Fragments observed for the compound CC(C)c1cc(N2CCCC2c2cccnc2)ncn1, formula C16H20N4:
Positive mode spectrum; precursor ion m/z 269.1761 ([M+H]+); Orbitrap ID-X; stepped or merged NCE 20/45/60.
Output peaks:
idx|ProductMz|rel. int.|Ion
1|269.176|1000|C16H21N4+
2|130.065|218|C9H8N+
3|117.057|215|C8H7N+
4|132.081|208|C9H10N+
5|136.087|119|C7H10N3+
6|150.103|96|C8H12N3+
7|122.084|95|C7H10N2+
8|115.054|94|C9H7+
9|138.103|51|C7H12N3+
10|123.079|47|C6H9N3+
11|151.110|35|C8H13N3+
12|135.079|21|C7H9N3+
